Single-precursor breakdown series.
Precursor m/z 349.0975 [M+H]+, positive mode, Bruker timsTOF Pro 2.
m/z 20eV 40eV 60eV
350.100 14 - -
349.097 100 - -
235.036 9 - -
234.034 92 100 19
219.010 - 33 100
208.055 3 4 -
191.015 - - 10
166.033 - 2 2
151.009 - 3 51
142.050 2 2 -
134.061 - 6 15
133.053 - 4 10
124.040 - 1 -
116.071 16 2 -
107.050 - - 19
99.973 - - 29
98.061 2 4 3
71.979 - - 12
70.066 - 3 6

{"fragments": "234.034 C10H8N3O2S+, 151.009 C5H3N4S+, 116.071 C5H10NO2+, 107.050 C7H7O+", "formula": "C15H16N4O4S", "smiles": "COc1ccccc1-c1nnc(NC(=O)N2CCC(C(=O)O)C2)s1"}
